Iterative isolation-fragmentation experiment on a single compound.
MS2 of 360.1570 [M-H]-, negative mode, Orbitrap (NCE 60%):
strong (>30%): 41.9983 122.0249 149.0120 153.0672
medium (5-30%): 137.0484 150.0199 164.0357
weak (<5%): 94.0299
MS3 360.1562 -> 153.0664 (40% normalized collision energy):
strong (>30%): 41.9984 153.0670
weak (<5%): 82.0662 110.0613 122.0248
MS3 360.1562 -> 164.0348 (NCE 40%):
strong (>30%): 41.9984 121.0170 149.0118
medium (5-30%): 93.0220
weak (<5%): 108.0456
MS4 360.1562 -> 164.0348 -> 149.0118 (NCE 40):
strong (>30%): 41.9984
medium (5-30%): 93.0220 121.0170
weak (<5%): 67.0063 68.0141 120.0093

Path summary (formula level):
C18H22N3O5- -(C11H13NO3)-> C7H9N2O2-
C18H22N3O5- -(C10H16N2O2)-> C8H6NO3- -(CH3)-> C7H3NO3-
{"formula": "C18H23N3O5", "smiles": "COc1ccc(NC(=O)C(C)N2C(=O)NC3(CCCC3)C2=O)cc1OC"}
